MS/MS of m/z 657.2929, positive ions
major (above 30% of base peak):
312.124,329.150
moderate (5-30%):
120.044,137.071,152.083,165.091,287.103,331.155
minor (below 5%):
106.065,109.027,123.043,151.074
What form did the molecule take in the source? [2M+H]+. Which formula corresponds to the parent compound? C18H20N2O4. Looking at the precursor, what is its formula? C36H41N4O8+. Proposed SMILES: CCCOc1ccc(OCC(=O)Nc2ccc(C(N)=O)cc2)cc1. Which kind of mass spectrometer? Bruker timsTOF Pro 2. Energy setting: 40 eV. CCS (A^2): 254.1.
